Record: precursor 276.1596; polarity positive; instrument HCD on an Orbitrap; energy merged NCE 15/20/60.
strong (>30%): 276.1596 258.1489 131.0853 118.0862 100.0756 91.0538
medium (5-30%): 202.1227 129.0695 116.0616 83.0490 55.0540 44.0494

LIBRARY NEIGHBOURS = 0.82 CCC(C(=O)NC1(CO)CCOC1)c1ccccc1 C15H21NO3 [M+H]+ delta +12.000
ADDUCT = [M+H]+
CANDIDATE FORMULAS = C16H21NO3 (+0.7 ppm), C9H21N7OS (-1.8 ppm), C11H22ClN5O (+3.8 ppm), C10H22N5O2P (+4.4 ppm); 6 CHNOPSFCl formulas within 5 ppm
FORMULA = C16H21NO3
FRAGMENTS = 258.1489 C16H20NO2+; 131.0853 C10H11+; 91.0538 C7H7+
SMILES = CC(NC(=O)C1CCc2ccccc2C1)C(C)C(=O)O
